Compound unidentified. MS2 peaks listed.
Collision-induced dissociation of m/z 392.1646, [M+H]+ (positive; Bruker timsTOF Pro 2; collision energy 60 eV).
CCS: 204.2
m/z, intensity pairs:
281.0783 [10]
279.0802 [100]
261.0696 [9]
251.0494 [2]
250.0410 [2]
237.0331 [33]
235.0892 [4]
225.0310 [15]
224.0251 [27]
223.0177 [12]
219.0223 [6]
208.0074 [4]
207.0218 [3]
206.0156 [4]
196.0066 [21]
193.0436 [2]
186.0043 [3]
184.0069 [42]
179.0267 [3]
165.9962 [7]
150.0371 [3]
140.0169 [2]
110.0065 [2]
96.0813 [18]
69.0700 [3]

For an [M+H]+ ion, the uncharged species has mass 392.1646 - 1.0073 = 391.1573 Da.
105 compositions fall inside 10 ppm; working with C19H25N3O4S (+1.9 ppm; RDBE 9).
Reading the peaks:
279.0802 C13H15N2O3S+, loss of C6H11NO
261.0696 C13H13N2O2S+, loss of C6H13NO2
237.0331 C10H9N2O3S+, loss of C9H17NO
235.0892 C12H15N2OS+, loss of C7H11NO3
219.0223 C10H7N2O2S+, loss of C9H19NO2
206.0156 C9H6N2O2S+, loss of C10H20NO2
96.0813 C6H10N+, loss of C13H16N2O4S
Cleaved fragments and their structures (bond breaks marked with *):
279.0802 *OC(=O)c1sc2nc3n(c(=O)c2c1C)CCCCC3
261.0696 *C(=O)c1sc2nc3n(c(=O)c2c1C)CCCCC3
235.0892 *c1sc2nc3n(c(=O)c2c1C)CCCCC3
Verdict: Cc1c(C(=O)OCC(=O)NCC(C)C)sc2nc3n(c(=O)c12)CCCCC3 (formula C19H25N3O4S).
